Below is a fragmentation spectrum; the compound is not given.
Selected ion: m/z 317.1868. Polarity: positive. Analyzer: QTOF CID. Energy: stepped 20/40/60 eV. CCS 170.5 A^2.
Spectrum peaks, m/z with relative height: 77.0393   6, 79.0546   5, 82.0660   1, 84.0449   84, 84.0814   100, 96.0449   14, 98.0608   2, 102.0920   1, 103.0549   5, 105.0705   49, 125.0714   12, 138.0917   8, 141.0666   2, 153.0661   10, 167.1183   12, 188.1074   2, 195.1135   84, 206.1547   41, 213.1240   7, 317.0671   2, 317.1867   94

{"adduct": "[M+H]+", "fragments": "206.1547 C13H20NO+, 195.1135 C10H15N2O2+, 167.1183 C9H15N2O+, 125.0714 C6H9N2O+, 105.0705 C8H9+, 96.0449 C5H6NO+, 84.0814 C5H10N+, 84.0449 C4H6NO+", "diagnostic_ions": "84.0814 = tetrahydropyridinium (piperidine type), 77.0393 = phenyl", "formula": "C18H24N2O3", "smiles": "O=C1CCC(C(=O)N2CCC(OCCc3ccccc3)CC2)N1", "name": "(5R)-5-[4-(2-phenylethoxy)piperidine-1-carbonyl]pyrrolidin-2-one"}
